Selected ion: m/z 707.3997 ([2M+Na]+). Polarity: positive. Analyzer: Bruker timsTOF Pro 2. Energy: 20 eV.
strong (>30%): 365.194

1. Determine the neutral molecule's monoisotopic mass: 342.2056
2. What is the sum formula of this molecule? C19H26N4O2
